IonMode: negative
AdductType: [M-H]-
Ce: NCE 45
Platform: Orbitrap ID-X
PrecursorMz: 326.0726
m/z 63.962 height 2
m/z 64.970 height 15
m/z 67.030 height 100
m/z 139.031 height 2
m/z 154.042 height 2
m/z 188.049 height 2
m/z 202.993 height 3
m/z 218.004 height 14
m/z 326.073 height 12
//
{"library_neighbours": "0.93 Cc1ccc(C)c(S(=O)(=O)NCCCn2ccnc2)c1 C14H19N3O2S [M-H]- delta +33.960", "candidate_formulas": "C13H7F2N9 (+1.9 ppm), C14H18ClN3O2S (-2.9 ppm), C11H18FNO7S (+3.3 ppm), C12H17ClF3N3S (+4.6 ppm), C11H13N5O7 (-5.0 ppm); 37 CHNOPSFCl formulas within 5 ppm", "formula": "C14H18ClN3O2S", "fragments": "67.030 C3H3N2-, 64.970 HO2S-", "smiles": "Cc1cc(S(=O)(=O)NCCCn2ccnc2)c(C)cc1Cl"}
